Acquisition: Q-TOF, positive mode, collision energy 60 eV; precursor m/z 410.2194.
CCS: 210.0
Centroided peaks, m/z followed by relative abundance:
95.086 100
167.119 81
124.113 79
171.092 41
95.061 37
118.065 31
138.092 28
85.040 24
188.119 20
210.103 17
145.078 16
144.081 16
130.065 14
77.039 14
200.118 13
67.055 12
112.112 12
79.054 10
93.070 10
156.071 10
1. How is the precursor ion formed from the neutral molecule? [M+H]+
2. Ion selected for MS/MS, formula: C22H28N5O3+
3. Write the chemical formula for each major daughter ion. 171.092 C11H11N2+, 167.119 C9H15N2O+, 124.113 C8H14N+, 95.086 C7H11+, 95.061 C5H7N2+
4. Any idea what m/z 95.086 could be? C7H11+
5. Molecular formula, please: C22H27N5O3
6. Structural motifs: amide, imide, urea, benzene ring, pyrazole
7. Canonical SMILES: Cc1nn(-c2ccccc2)c(C)c1NC(=O)CN1C(=O)NC2(CCCCCC2)C1=O
8. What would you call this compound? N-(3,5-dimethyl-1-phenyl-1H-pyrazol-4-yl)-2-{2,4-dioxo-1,3-diazaspiro[4.6]undecan-3-yl}acetamide
